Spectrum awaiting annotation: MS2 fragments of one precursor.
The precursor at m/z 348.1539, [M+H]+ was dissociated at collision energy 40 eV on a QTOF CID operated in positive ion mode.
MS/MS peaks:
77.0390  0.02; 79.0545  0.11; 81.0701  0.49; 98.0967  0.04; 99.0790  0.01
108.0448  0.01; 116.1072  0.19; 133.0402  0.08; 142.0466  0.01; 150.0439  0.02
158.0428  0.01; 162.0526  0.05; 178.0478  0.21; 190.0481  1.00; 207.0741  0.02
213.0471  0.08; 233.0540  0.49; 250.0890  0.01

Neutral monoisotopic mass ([M+H]+): 348.1539 - 1.0073 = 347.1466 Da
Of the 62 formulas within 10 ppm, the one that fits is C15H20F3N3O3 (+2.7 ppm, RDBE 6).
Top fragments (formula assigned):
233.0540 C9H8F3N2O2+, loss of C6H13NO
190.0481 C8H7F3NO+, loss of C7H14N2O2
178.0478 C7H7F3NO+, loss of C8H14N2O2
116.1072 C6H14NO+, loss of C9H7F3N2O2
81.0701 C6H9+, loss of C9H12F3N3O3
Substructures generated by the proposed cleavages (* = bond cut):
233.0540 *C(=O)NCc1ccc(OCC(F)(F)F)nc1
190.0481 *Cc1ccc(OCC(F)(F)F)nc1
178.0478 *c1ccc(OCC(F)(F)F)nc1
116.1072 *NC1CCC(CO)C1
So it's O=C(NCc1ccc(OCC(F)(F)F)nc1)NC1CCC(CO)C1, which fits C15H20F3N3O3.
